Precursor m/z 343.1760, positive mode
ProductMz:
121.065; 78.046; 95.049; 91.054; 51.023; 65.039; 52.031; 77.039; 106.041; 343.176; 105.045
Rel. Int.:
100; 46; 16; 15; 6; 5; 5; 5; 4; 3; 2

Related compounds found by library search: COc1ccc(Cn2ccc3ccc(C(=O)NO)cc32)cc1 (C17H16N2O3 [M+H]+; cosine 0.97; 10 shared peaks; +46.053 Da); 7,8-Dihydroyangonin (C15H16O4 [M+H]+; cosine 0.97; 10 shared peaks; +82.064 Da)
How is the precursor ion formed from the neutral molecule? [M+H]+
Neutral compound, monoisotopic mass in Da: 342.1692
Elemental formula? C18H22N4O3
Which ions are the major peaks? 121.065 C8H9O+; 95.049 C6H7O+; 78.046 C6H6+
What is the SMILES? COc1ccc(Cn2ccc(NC(=O)C3(C)CCC(=O)NC3)n2)cc1
Which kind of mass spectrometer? Orbitrap ID-X, MSn scans merged into one pseudo-MS2
CE: stepped or merged NCE 15/20/40/60
